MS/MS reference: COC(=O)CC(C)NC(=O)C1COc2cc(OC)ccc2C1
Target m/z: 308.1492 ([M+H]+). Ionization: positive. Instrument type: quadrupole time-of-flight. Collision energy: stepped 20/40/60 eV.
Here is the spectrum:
1) 77.039:10
2) 103.055:17
3) 105.071:19
4) 118.087:17
5) 135.081:36
6) 137.061:62
7) 163.076:100
8) 191.072:17
9) 208.098:13
10) 234.113:78
11) 276.124:78
12) 308.151:15
CCS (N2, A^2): 167.4
